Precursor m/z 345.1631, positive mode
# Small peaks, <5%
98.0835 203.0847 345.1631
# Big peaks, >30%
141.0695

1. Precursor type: [M+H]+
2. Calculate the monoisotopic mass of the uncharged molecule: 344.1558
3. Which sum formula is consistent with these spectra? C19H24N2O2S
4. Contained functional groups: tertiary amine, sulfonamide, benzene ring
5. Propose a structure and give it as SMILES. O=S(=O)(C1CC1)N1CCCN(Cc2cccc3ccccc23)CC1
6. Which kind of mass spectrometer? Orbitrap ID-X
7. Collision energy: NCE 30%
